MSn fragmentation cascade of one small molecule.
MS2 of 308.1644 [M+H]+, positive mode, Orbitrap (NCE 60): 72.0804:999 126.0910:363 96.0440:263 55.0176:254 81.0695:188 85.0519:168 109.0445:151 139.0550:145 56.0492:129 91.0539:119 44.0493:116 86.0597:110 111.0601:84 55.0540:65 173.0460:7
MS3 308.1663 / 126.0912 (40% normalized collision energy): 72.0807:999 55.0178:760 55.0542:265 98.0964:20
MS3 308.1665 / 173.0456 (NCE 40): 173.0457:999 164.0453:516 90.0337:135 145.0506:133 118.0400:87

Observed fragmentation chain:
C17H23FNO3+, minus C10H11FO2 gives C7H12NO+
FORMULA	C17H22FNO3
SMILES	Cc1ccc(F)c(OCC(=O)N2CCOC3CCCCC32)c1
